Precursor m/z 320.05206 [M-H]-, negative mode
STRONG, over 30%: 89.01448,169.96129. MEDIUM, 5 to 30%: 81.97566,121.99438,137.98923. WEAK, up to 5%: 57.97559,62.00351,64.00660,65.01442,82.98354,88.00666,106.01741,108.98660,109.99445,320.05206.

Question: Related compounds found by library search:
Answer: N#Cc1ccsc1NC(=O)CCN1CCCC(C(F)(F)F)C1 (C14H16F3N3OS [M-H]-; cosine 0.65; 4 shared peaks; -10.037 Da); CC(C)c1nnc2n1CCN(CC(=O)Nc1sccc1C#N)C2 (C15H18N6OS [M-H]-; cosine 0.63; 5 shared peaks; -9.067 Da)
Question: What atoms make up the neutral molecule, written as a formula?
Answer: C14H15N3O2S2
Question: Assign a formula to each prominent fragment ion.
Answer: 169.96129 C5H2N2OS2-, 121.99438 C5H2N2S-
Question: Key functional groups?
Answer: methoxy, pyridine, thiophene, imidazole
Question: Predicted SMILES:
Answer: COc1c(C)cnc(C[S+]([O-])c2nc3sccc3[nH]2)c1C
Question: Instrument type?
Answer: Orbitrap ID-X, MSn scans merged into one pseudo-MS2
Question: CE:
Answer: stepped or merged NCE 15/20/40/60
